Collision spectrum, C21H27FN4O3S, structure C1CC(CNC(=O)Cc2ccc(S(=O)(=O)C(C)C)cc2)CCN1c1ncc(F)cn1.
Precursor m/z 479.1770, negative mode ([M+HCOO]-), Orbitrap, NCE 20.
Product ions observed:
ABUNDANT, >30%	44.998 197.063 433.169
